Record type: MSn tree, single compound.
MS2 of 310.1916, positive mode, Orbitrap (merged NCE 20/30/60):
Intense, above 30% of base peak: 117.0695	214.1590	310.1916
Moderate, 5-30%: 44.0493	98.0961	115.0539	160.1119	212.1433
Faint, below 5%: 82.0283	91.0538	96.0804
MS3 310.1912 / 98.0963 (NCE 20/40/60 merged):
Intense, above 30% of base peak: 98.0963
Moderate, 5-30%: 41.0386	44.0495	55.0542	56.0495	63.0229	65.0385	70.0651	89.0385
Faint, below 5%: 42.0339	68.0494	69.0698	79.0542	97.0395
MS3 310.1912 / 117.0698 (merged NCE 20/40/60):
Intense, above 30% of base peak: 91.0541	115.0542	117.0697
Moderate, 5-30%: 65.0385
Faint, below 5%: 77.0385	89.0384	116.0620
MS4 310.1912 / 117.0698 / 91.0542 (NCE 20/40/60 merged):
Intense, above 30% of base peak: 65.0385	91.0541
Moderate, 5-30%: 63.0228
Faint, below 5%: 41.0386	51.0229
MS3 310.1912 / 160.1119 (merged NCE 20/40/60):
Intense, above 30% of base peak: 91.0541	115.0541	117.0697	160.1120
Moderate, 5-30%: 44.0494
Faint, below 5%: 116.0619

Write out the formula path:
C19H24N3O+, minus C13H12N2O gives C6H12N+
C19H24N3O+, minus C10H15N3O gives C9H9+, minus C2H2 gives C7H7+
C19H24N3O+, minus C8H10N2O gives C11H14N+
Q: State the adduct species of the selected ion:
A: [M+H]+
Q: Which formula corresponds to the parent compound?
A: C19H23N3O
Q: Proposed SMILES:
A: c1cnc(OCC2CCCN(C3Cc4ccccc4C3)C2)nc1
